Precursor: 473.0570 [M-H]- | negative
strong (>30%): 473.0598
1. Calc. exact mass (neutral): 474.0643
2. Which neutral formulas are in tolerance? C18H17F3N4O4S2 (-0.1 ppm), C13H20F5N2O7PS (-1.3 ppm), C16H18ClF3N2O9 (-2.1 ppm), C18H21Cl2FN6S2 (+2.6 ppm), C30H15ClO4 (-3.4 ppm); 247 CHNOPSFCl formulas within 5 ppm
3. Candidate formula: C18H17F3N4O4S2
4. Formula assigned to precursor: C18H16F3N4O4S2-
5. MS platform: Orbitrap ID-X
6. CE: NCE 20%
